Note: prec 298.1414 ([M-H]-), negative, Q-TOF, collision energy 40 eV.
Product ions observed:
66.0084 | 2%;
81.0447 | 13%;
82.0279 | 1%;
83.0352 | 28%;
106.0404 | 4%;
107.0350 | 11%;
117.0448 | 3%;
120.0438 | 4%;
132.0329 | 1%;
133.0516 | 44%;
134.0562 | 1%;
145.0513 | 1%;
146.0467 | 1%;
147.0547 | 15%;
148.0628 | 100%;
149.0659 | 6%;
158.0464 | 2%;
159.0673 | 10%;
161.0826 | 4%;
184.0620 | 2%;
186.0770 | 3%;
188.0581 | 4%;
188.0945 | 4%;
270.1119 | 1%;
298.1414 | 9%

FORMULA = C14H17N7O
GROUPS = aniline nitrogen; pyrazole; pyrimidine
SMILES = Cc1cc(NC2CCOC2c2ccnn2C)n2ncnc2n1
